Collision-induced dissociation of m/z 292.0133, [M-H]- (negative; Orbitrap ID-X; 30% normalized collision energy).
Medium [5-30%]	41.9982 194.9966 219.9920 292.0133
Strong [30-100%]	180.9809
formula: C12H8ClN3O4
groups: imide; pyridine; aryl chloride
smiles: O=C1CCC(N2C(=O)c3ccnc(Cl)c3C2=O)C(=O)N1
